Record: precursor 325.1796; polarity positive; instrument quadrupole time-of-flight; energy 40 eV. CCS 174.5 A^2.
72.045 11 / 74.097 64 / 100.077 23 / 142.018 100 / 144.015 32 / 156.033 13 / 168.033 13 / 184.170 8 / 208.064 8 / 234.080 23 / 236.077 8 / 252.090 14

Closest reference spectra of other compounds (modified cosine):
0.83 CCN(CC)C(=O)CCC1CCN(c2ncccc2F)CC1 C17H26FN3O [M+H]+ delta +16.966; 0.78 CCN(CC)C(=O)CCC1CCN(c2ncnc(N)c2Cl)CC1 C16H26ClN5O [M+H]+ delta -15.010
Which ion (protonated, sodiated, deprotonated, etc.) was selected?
[M+H]+
Monoisotopic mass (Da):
324.1717
Formulas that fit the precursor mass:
C16H25ClN4O (+2.0 ppm), C16H24F4O2 (+3.3 ppm), C16H33ClS2 (+3.4 ppm); 33 CHNOPSFCl formulas within 10 ppm
Elemental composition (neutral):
C16H25ClN4O
Report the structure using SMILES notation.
CCN(CC)C(=O)CCC1CCN(c2ncc(Cl)cn2)CC1
What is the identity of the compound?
3-[1-(5-chloropyrimidin-2-yl)piperidin-4-yl]-N,N-diethylpropanamide
